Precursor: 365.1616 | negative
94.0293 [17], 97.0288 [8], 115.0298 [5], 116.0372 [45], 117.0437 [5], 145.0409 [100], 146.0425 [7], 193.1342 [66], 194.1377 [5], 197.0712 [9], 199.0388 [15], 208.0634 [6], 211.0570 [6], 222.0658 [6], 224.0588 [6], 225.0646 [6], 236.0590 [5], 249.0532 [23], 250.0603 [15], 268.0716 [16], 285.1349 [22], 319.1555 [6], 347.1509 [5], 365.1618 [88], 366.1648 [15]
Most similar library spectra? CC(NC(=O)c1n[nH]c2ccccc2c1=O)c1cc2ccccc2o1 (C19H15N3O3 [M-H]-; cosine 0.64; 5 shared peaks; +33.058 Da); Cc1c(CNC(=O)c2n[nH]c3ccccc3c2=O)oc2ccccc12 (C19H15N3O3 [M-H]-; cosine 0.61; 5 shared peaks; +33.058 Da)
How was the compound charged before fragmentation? [M-H]-
MONOISOTOPIC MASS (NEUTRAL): 366.1692
Candidate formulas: C20H22N4O3 (-0.9 ppm), C12H26N6O5S (+0.9 ppm), C18H19FN8 (-7.6 ppm), C12H27ClN8OS (-7.7 ppm); 64 CHNOPSFCl formulas within 10 ppm
Which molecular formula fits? C20H22N4O3
Fragment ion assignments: 285.1349 C15H17N4O2-, 268.0716 C14H10N3O3-, 193.1342 C11H17N2O-, 145.0409 C8H5N2O-, 94.0293 C5H4NO-
Assigned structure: CN1CCC(N(Cc2ccco2)C(=O)c2n[nH]c3ccccc3c2=O)CC1
MS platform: Bruker timsTOF Pro 2
Collision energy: 40 eV
CCS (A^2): 199.9
